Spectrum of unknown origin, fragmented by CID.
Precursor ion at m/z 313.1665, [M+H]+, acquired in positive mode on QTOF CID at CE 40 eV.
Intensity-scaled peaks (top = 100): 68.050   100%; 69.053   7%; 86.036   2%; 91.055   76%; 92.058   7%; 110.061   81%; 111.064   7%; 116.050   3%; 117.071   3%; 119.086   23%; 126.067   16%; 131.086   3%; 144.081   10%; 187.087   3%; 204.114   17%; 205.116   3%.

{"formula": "C17H20N4O2", "smiles": "CCC(c1ccccc1)c1nnc(NCc2c(C)noc2C)o1"}
